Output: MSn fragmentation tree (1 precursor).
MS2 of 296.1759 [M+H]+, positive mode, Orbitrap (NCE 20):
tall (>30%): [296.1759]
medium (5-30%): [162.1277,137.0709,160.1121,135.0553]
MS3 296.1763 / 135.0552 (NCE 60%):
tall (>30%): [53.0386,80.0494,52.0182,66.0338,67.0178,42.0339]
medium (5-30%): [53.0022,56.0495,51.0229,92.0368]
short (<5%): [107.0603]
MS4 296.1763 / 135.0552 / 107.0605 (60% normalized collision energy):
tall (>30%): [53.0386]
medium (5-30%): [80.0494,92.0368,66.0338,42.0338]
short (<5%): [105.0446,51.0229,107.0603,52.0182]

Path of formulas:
C18H22N3O+, minus C11H15N gives C7H7N2O+, minus CO gives C6H7N2+
Question: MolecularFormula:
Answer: C18H21N3O
Question: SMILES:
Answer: Cc1ncc(C(=O)N2CCC(Cc3ccccc3)C2)c(C)n1
